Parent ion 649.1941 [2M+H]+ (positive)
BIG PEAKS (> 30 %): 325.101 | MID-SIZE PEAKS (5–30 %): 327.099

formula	C18H16N2O2S
instrument	Bruker timsTOF Pro 2
collision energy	20 eV
ccs	252.5
